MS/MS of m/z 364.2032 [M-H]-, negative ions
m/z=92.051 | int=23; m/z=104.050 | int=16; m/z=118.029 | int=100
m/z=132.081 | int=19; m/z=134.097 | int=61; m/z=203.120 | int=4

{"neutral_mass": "365.2103", "candidate_formulas": "C22H27N3O2 (+0.4 ppm), C16H33Cl2N5 (-2.3 ppm), C16H32ClN3O4 (+6.4 ppm); 32 CHNOPSFCl formulas within 10 ppm", "formula": "C22H27N3O2", "precursor_ion": "C22H26N3O2-", "fragments": "134.097 C9H12N-; 118.029 C7H4NO-; 92.051 C6H6N-", "rdbe": "11", "smiles": "O=C(NC1CCCC1)c1ccc(NC(=O)C(CCC)c2ccccn2)cc1", "instrument": "Bruker timsTOF Pro 2", "collision_energy": "60 eV", "ccs": "208.3"}
